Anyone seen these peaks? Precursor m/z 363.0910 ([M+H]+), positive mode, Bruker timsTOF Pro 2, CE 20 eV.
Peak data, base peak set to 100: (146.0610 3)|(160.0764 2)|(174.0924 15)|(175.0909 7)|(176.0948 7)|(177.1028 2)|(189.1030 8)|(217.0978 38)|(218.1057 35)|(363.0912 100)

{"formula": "C18H16ClFN2O3", "smiles": "NC(=O)c1cccc2c1CCCN2C(=O)COc1ccc(F)cc1Cl"}
